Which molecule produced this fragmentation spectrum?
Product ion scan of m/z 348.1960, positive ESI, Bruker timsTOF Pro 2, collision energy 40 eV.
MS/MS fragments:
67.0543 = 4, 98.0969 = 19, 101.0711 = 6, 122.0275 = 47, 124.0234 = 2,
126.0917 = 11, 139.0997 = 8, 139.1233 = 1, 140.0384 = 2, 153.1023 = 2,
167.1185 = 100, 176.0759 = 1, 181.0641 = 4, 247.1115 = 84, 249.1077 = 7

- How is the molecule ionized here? [M+H]+
- So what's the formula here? C15H29N3O4S
- Suggested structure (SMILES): C1C(OC)CCN1C1CCCC1N(C)C(=O)CN(C)S(C)(=O)=O
- Compound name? N-[(1R,2S)-2-(3-methoxypyrrolidin-1-yl)cyclopentyl]-N-methyl-2-(N-methylmethanesulfonamido)acetamide
